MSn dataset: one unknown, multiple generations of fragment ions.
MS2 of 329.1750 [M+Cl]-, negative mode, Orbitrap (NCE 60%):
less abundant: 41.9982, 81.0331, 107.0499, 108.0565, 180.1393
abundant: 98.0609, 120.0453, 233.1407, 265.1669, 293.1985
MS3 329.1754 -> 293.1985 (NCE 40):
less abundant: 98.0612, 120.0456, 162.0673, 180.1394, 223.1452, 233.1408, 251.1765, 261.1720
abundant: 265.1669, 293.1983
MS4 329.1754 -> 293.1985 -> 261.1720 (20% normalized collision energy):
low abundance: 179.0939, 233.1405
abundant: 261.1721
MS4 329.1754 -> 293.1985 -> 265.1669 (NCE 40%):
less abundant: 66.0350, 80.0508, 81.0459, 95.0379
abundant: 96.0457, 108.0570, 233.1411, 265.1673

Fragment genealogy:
C15H26ClN4O2- -(ClH)-> C15H25N4O2- -(CH4O)-> C14H21N4O-
C15H26ClN4O2- -(ClH)-> C15H25N4O2- -(C2H4)-> C13H21N4O2-
Formula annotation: C15H26N4O2. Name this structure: N-(2-ethyl-2-methoxybutyl)-1-[(1H-1,2,3-triazol-5-yl)methyl]cyclobutane-1-carboxamide. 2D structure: CCC(CC)(CNC(=O)C1(Cc2cn[nH]n2)CCC1)OC.
